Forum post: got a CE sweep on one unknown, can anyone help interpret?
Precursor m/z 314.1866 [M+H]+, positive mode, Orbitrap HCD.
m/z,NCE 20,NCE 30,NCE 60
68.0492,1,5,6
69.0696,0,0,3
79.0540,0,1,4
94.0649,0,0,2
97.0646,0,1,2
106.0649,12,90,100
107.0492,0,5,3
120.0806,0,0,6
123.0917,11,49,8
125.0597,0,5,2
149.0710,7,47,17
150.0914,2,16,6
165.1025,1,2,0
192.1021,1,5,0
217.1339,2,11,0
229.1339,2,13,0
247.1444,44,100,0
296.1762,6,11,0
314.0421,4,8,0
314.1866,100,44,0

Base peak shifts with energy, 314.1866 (C18H24N3O2+) first, then 106.0649 (C7H8N+) at the top of the ramp.
Formula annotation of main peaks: 296.1762 C18H22N3O+; 247.1444 C14H19N2O2+; 229.1339 C14H17N2O+; 217.1339 C13H17N2O+; 150.0914 C9H12NO+; 149.0710 C8H9N2O+; 123.0917 C7H11N2+; 106.0649 C7H8N+. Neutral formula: C18H23N3O2. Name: EiM08-39196. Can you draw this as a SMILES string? O=C(CC1(n2cccc2)CCOCC1)NCCc1ccccn1.
